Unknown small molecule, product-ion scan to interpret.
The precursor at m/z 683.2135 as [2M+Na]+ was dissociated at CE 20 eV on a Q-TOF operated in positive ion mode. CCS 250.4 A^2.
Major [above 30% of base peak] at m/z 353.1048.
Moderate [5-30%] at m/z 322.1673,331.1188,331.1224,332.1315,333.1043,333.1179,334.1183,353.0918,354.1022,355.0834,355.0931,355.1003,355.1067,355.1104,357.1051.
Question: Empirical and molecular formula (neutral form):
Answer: C18H19ClN2O2
Question: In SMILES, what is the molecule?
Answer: c1ccc(Oc2ccccc2Cl)c(NC(=O)C2CCCNC2)c1
